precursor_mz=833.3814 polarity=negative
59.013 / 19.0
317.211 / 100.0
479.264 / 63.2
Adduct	[M+HCOO]-
Formula	C38H60O17
Class	Prenol lipids
Smiles	O(C(=O)C1(C)CCCC2(C)C3CCC4(OC5OC(CO)C(O)C(O)C5OC5OC(C)C(O)C(O)C5O)CC3(CCC12)CC4=C)C1OC(CO)C(O)C(O)C1O
Name	Dulcoside A
Main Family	Asteraceae
Instrument	Orbitrap ID-X
Collision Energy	60% (normalized)
